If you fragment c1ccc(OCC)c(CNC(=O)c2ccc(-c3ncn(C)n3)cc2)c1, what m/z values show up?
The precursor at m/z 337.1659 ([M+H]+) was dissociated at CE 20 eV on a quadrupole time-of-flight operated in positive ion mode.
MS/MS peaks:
91.055:56 107.086:40 135.081:999 186.067:198
CCS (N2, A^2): 185.9
